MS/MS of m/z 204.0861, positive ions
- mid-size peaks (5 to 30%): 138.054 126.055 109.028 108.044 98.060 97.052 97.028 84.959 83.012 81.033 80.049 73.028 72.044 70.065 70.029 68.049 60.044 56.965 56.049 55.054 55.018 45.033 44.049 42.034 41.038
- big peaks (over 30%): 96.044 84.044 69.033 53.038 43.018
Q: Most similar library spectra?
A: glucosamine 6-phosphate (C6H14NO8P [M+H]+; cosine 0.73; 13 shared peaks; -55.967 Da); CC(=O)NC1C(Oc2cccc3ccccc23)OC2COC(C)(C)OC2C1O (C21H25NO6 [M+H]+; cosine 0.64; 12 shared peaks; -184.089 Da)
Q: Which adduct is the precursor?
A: [M+H-H2O]+
Q: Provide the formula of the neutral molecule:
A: C8H15NO6
Q: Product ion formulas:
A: 96.044 C5H6NO+; 84.044 C4H6NO+; 69.033 C4H5O+
Q: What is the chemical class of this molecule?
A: Organic oxygen compounds > Organooxygen compounds
Q: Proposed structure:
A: CC(=O)NC(C=O)C(O)C(O)C(O)CO
Q: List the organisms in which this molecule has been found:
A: Phaseolus vulgaris, Homo sapiens
Q: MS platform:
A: Orbitrap ID-X
Q: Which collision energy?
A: 60% (normalized)
